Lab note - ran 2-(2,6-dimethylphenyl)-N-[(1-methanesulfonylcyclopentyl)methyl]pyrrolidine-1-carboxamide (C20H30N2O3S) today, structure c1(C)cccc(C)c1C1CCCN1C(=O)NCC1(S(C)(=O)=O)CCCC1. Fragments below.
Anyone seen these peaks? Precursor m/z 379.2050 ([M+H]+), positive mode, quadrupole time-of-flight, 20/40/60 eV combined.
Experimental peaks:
mass      Height %
70.0659   64
81.0706   8
91.0548   7
98.0970   14
105.0705  29
117.0705  9
119.0859  43
129.0703  20
131.0858  21
133.0653  81
144.0938  32
157.1013  7
159.1173  73
174.1282  19
178.0901  38
185.0966  25
202.1232  38
273.1276  44
299.2130  8
379.2058  100
Ion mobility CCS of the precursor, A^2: 182.0
